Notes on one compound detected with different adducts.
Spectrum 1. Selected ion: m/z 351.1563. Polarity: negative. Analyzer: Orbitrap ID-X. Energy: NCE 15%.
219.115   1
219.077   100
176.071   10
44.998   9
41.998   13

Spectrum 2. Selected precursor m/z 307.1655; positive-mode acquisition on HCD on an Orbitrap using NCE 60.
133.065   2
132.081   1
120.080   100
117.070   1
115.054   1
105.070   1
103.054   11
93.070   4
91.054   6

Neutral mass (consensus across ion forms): 306.1581 from 351.1563 as [M+HCOO]-; 306.1582 from 307.1655 as [M+H]+
FORMULA: C16H22N2O4
FRAGMENTS: from the [M+H]+ precursor, 120.080 C8H10N+, 103.054 C8H7+, 93.070 C7H9+, 91.054 C7H7+
SMILES: NC(=O)C(O)C(Cc1ccccc1)NC(=O)OC1CCCC1
